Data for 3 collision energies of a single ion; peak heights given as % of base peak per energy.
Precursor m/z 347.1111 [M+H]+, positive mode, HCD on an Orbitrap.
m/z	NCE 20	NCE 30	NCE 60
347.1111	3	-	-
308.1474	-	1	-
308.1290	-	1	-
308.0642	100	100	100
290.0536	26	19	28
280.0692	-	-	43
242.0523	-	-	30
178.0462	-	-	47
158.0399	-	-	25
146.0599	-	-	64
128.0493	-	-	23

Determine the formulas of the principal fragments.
290.0536 C14H7F3N3O+; 242.0523 C13H6F2N3+
Suggest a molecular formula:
C17H13F3N4O
Write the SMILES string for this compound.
C=CCNC(=O)c1cnn2c(C(F)(F)F)cc(-c3ccccc3)nc12
